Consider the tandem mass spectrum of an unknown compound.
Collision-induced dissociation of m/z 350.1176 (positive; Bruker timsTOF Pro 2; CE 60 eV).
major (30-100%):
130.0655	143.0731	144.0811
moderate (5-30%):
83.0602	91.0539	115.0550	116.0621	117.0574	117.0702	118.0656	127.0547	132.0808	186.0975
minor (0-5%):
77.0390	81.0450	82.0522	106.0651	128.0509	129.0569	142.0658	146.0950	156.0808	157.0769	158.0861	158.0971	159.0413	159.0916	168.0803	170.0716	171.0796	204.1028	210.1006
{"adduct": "[M+H]+", "precursor_ion": "C16H20N3O4S+", "formula": "C16H19N3O4S", "smiles": "Cn1nccc1S(=O)(=O)N1CC(CCC(=O)O)Cc2ccccc21"}
